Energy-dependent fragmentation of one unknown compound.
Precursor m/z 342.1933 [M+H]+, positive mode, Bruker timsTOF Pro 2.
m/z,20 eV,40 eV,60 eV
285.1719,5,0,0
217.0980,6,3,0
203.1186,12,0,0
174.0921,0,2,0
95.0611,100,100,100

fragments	203.1186 C12H15N2O+; 95.0611 C5H7N2+
formula	C18H23N5O2
smiles	CC1CC(NC(=O)N(C)Cc2cnn(C)c2)C(=O)N1c1ccccc1
